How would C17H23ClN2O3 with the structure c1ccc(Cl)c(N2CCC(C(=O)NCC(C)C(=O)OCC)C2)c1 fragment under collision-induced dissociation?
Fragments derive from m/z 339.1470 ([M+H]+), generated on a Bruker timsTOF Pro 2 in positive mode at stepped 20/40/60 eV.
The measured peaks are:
m/z: 111.000; 130.066; 138.011; 140.027; 144.081; 178.043; 180.059; 208.054; 223.064; 237.080; 293.106; 339.148
Relative intensity: 9; 3; 28; 6; 3; 9; 68; 18; 3; 6; 26; 100
CCS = 182.8
